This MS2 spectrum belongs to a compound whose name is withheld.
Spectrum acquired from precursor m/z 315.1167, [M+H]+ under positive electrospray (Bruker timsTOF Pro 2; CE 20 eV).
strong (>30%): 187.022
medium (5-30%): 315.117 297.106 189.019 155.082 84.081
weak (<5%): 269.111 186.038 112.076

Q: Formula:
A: C17H18N2O2S
Q: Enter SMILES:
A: O=C(NC1CCCCNC1=O)c1cc(-c2ccccc2)cs1
